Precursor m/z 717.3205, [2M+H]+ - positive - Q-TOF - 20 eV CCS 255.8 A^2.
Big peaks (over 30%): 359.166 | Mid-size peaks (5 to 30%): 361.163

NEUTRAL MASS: 358.1576
FORMULA: C17H22N6OS
